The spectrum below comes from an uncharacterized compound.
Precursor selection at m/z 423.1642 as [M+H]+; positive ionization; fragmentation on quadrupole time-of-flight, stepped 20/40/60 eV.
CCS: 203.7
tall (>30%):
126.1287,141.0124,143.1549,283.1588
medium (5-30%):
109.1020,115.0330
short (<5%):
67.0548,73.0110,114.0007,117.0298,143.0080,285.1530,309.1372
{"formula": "C18H26N6O2S2", "smiles": "Cc1cnc(NC(=O)NCC2CCCC(CNC(=O)Nc3ncc(C)s3)C2)s1"}
